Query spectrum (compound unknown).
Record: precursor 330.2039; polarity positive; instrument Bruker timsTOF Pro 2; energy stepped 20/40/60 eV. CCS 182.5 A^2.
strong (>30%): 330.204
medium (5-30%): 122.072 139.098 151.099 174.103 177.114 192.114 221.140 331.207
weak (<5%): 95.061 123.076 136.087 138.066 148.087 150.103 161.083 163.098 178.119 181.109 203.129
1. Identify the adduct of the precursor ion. [M+H]+
2. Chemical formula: C16H23N7O
3. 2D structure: CN(C)c1nccc(NCC2CCC(c3nc(C4CC4)n[nH]3)O2)n1
